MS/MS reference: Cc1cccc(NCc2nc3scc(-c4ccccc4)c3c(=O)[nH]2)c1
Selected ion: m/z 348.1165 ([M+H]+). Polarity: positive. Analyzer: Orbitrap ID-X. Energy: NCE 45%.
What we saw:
ABUNDANT (above 30% of base peak) at m/z 214.0321 241.0430.
LESS ABUNDANT (5-30%) at m/z 107.0728 120.0806 229.0431 331.0898.
LOW ABUNDANCE (below 5%) at m/z 146.0599 147.0915 202.0321 316.0666 348.1157.
